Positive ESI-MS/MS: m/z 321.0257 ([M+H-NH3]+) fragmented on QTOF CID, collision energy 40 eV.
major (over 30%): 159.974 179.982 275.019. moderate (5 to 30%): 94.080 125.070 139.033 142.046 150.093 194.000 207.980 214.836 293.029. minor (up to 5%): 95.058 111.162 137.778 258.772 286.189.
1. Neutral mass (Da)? 337.0441
2. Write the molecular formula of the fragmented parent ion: C12H9ClF3N2O3+
3. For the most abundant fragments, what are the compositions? 293.029 C11H9ClF3N2O2+, 275.019 C11H7ClF3N2O+, 179.982 C6H2ClF3N+, 159.974 C6HClF2N+, 125.070 C6H9N2O+
4. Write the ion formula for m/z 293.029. C11H9ClF3N2O2+
5. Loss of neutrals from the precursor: CO (carbon monoxide) to 293.029
6. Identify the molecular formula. C12H11ClF3N3O3
7. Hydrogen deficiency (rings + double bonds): 7
8. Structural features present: amide, pyridine, trifluoromethyl, aryl chloride
9. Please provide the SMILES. C1OCCC1(NC(=O)c1ncc(C(F)(F)F)cc1Cl)C(N)=O
